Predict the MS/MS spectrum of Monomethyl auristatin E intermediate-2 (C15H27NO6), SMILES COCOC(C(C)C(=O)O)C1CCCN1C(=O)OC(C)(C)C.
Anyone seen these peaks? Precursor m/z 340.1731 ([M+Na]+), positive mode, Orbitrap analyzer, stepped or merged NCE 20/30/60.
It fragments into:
mz | 178.0837 | 208.0945 | 222.1102 | 240.1208 | 252.0849 | 284.1110 | 340.1732
Height | 129 | 320 | 892 | 827 | 87 | 1000 | 690
